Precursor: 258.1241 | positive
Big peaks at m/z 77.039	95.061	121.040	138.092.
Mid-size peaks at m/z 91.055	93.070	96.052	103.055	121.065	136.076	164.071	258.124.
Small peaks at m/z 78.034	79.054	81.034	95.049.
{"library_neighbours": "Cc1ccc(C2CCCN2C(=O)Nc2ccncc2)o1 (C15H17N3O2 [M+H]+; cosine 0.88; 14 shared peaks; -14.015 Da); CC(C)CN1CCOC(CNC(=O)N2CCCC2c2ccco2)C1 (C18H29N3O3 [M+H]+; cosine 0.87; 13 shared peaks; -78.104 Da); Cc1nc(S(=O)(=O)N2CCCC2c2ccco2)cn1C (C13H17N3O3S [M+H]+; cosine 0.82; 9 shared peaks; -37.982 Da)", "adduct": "[M+H]+", "formula": "C14H15N3O2", "groups": "urea, pyridine, pyrrolidine, furan", "smiles": "C1(c2ccco2)CCCN1C(=O)Nc1ccncc1", "instrument": "Bruker timsTOF Pro 2", "collision_energy": "stepped 20/40/60 eV", "ccs": "158.4"}
